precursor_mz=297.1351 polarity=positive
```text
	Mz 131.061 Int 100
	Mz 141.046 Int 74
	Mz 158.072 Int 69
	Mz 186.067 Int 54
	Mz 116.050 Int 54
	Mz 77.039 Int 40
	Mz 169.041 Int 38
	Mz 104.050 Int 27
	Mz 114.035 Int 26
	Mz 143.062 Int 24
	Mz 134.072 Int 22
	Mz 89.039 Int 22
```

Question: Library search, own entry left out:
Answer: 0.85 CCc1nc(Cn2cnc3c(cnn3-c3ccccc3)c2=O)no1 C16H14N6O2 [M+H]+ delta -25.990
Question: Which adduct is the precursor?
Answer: [M+H]+
Question: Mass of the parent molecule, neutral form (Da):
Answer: 296.1273
Question: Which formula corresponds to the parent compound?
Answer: C16H16N4O2
Question: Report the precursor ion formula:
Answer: C16H17N4O2+
Question: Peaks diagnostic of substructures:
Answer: 77.039 = phenyl
Question: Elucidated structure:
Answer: O=c1c2cnn(-c3ccccc3)c2ncn1CC1CCCO1
Question: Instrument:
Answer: Bruker timsTOF Pro 2
Question: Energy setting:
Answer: 60 eV
Question: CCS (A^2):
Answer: 169.7
